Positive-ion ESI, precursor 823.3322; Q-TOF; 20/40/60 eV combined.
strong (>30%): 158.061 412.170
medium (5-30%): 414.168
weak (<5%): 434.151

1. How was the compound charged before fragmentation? [2M+H]+
2. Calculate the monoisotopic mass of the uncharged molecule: 411.1617
3. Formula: C22H25N3O3S
4. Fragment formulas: 158.061 C10H8NO+
5. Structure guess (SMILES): C1CCN(S(=O)(=O)c2ccc(C)cc2)CCN1C(=O)c1cn(C)c2ccccc12
